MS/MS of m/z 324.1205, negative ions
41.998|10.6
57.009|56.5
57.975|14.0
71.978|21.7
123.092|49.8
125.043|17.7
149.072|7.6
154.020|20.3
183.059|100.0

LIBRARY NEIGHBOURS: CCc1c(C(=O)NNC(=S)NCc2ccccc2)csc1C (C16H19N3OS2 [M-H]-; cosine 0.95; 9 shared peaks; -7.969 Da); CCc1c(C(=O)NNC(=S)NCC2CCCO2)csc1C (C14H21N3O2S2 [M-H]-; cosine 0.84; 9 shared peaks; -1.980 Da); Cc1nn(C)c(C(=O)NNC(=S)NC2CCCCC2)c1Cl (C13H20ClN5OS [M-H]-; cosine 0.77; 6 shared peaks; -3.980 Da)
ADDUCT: [M-H]-
CANDIDATE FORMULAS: C15H23N3OS2 (-1.5 ppm), C11H20FN3O7 (-2.3 ppm), C16H24NO2PS (+3.8 ppm), C12H24NO7P (-3.9 ppm); 24 CHNOPSFCl formulas within 5 ppm
FORMULA: C15H23N3OS2
FRAGMENTS: 183.059 C8H11N2OS-, 154.020 C6H6N2OS-, 125.043 C7H9S-, 71.978 CN2S-, 57.975 CNS-, 57.009 CHN2O-, 41.998 CNO-
DIAGNOSTIC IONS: 41.998 = cyanate
GROUPS: amide, thiophene
SMILES: CCc1c(C(=O)NNC(=S)NC2CCCCC2)csc1C
INSTRUMENT: Orbitrap ID-X
COLLISION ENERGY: 60% (normalized)
